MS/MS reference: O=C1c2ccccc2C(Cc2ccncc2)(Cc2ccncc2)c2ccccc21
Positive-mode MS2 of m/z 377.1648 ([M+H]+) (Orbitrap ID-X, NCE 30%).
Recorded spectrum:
[93.0570 [100.0], 284.1076 [4.8], 285.1154 [18.9]]
